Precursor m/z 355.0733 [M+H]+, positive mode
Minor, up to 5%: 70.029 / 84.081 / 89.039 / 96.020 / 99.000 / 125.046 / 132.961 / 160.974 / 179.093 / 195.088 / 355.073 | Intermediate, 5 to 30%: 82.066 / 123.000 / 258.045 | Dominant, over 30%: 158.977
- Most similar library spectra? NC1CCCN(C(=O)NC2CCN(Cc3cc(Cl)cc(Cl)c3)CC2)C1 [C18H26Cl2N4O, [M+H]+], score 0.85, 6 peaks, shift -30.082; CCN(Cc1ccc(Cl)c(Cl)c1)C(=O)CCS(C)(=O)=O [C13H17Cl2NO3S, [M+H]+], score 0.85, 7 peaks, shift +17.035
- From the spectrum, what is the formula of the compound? C15H16Cl2N4O2
- Give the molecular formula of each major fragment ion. 258.045 C12H14Cl2NO+, 158.977 C7H5Cl2+, 123.000 C7H4Cl+
- functional_groups: amide, benzene ring, piperidine, aryl chloride
- What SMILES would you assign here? O=C(c1c[nH]nn1)N1CCC(OCc2ccc(Cl)c(Cl)c2)CC1
- What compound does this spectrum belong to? 4-[(3,4-dichlorophenyl)methoxy]-1-(1H-1,2,3-triazole-4-carbonyl)piperidine
- Instrument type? Bruker timsTOF Pro 2
- Energy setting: 20/40/60 eV combined
- Collision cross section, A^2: 179.0
